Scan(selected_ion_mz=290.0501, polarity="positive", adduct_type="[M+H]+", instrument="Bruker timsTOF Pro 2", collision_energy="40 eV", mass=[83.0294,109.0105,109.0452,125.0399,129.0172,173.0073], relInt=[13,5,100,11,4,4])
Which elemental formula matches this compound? C11H12FNO5S. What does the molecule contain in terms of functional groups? carboxylic acid, alcohol, sulfonamide, benzene ring, aryl fluoride. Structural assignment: Cc1cccc(F)c1S(=O)(=O)N1CC(O)(C(=O)O)C1.
